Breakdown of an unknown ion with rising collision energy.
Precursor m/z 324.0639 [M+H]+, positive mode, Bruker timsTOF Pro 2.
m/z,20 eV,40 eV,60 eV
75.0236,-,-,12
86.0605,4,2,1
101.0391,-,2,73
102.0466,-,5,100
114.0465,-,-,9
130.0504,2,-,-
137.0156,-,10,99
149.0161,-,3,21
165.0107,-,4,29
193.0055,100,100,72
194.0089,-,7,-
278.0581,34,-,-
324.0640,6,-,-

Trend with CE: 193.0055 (C10H6ClO2+) dominant early, 102.0466 (C8H6+) dominant late.
Formula: C15H14ClNO5
Name: 4-(5-chloro-3-methyl-1-benzofuran-2-carbonyl)morpholine-3-carboxylic acid
Smiles: Cc1c(C(=O)N2CCOCC2C(=O)O)oc2ccc(Cl)cc12
